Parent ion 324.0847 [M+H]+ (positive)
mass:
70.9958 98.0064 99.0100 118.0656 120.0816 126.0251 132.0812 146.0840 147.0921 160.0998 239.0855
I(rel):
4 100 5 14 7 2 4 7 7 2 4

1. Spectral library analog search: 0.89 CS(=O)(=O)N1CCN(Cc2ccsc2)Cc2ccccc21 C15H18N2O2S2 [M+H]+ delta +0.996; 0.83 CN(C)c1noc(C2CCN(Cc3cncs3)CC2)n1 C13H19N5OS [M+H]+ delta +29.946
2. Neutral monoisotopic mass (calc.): 323.0762
3. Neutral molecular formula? C14H17N3O2S2
4. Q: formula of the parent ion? C14H18N3O2S2+
5. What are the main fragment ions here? 120.0816 C8H10N+; 118.0656 C8H8N+; 98.0064 C4H4NS+
6. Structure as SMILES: CS(=O)(=O)N1CCN(Cc2cncs2)Cc2ccccc21
7. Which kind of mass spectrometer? Bruker timsTOF Pro 2
8. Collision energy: 40 eV
